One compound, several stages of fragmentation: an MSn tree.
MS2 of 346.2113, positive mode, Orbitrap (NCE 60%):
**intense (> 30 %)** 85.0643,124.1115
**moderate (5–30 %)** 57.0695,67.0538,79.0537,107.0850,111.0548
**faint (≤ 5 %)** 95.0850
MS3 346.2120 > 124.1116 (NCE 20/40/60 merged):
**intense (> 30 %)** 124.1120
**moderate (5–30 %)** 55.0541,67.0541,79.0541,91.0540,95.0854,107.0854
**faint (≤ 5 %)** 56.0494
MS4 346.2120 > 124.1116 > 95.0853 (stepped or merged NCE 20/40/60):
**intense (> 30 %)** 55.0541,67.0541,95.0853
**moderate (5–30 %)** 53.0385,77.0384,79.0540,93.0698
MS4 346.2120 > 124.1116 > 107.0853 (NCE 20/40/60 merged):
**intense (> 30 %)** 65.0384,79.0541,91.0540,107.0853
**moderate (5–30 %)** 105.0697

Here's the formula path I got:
C19H28N3O3+ -(C11H14N2O3)-> C8H14N+ -(CH3N)-> C7H11+
C19H28N3O3+ -(C11H14N2O3)-> C8H14N+ -(H3N)-> C8H11+
{"adduct": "[M+H]+", "formula": "C19H27N3O3", "name": "5-methyl-2-{[2-(oxane-2-carbonyl)-octahydrocyclopenta[c]pyrrol-3a-yl]methoxy}pyrimidine", "smiles": "c1nc(OCC23CCCC2CN(C(=O)C2CCCCO2)C3)ncc1C"}
